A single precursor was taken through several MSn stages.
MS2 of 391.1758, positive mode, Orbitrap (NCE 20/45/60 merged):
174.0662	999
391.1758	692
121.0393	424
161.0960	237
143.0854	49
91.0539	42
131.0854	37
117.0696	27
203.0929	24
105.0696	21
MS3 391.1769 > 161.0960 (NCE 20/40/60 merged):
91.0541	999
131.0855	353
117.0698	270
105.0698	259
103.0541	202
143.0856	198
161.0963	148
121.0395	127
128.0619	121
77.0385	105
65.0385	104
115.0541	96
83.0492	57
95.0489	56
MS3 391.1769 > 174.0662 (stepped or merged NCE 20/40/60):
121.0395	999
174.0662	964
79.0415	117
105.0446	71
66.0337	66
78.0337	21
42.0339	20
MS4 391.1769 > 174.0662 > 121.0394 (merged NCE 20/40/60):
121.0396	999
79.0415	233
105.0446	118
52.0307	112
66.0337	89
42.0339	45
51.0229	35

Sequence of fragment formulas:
C22H23N4O3+ -(C11H10N4O2)-> C11H13O+
C22H23N4O3+ -(C13H15NO2)-> C9H8N3O+ -(C3H3N)-> C6H5N2O+
adduct: [M+H]+
formula: C22H22N4O3
smiles: O=C(N1CC(c2nc(-c3ccncc3)no2)C1)C1(c2ccccc2)CCOCC1
